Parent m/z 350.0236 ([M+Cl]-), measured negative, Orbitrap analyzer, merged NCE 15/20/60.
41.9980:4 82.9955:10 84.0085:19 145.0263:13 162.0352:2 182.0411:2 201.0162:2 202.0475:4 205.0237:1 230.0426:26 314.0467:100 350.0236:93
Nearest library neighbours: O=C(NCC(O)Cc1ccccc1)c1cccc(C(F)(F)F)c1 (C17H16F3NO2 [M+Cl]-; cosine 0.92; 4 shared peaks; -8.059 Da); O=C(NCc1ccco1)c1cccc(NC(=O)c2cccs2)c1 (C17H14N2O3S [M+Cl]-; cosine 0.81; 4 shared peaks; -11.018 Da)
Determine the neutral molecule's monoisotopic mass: 315.0541
Candidate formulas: C14H12F3NO2S (+0.4 ppm), C12H15ClN3O3P (+0.8 ppm), C9H16ClFN3O4P (-2.9 ppm), C10H16Cl2FN3O3 (-3.4 ppm), C11H14ClN5O2S (-4.7 ppm); 32 CHNOPSFCl formulas within 5 ppm
What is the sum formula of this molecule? C14H12F3NO2S
What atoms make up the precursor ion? C14H12ClF3NO2S-
Interpreted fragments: 314.0467 C14H11F3NO2S-; 84.0085 C3H2NO2-; 41.9980 CNO-
Losses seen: ClH (hydrogen chloride) to 314.0467
Connectivity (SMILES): O=C(NCC(O)c1cccs1)c1cccc(C(F)(F)F)c1
